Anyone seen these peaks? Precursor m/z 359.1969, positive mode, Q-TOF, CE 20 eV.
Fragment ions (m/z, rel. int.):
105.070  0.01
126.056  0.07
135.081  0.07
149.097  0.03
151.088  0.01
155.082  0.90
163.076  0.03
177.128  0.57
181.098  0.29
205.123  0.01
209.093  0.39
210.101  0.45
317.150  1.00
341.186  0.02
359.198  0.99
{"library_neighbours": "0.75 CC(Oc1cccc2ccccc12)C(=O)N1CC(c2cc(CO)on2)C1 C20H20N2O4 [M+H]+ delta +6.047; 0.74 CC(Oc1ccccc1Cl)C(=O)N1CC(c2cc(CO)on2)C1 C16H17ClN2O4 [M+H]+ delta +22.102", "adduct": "[M+H]+", "candidate_formulas": "C12H28ClFN6O3 (+0.2 ppm), C20H26N2O4 (+1.0 ppm), C14H28F2N2O6 (-5.4 ppm), C23H28ClF (+9.1 ppm); 53 CHNOPSFCl formulas within 10 ppm", "formula": "C20H26N2O4", "neutral_losses": "C3H6 (propene) to 317.150", "smiles": "Cc1ccc(C(C)C)c(OC(C)C(=O)N2CC(c3cc(CO)on3)C2)c1"}
